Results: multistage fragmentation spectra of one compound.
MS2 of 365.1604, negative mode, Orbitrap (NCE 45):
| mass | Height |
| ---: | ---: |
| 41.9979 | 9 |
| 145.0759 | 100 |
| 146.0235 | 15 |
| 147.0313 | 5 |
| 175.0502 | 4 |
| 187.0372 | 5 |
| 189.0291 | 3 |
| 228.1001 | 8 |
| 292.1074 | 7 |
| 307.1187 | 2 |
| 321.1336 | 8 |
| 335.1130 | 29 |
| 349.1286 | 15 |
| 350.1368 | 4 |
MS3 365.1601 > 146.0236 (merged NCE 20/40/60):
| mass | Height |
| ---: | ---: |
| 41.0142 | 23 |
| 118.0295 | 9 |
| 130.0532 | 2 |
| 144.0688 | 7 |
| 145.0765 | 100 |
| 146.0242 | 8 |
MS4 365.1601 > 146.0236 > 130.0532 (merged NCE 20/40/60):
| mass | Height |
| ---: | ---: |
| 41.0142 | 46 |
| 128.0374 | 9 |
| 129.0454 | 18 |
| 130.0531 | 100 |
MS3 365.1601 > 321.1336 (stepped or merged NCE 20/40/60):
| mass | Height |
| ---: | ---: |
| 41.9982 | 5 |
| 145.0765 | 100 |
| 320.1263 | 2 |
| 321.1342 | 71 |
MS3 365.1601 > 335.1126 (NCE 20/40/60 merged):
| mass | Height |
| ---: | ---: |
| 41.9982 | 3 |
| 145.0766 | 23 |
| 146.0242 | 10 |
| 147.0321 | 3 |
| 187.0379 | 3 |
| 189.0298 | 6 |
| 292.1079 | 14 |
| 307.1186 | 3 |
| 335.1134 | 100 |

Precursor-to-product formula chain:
C20H21N4O3- -(C2H4O)-> C18H17N4O2-
C20H21N4O3- -(C2H6)-> C18H15N4O3-
adduct: [M-H]-
formula: C20H22N4O3
smiles: COc1ccc(Cc2n[nH]c(Nc3cc(C)cc(C)c3)nc2=O)cc1OC
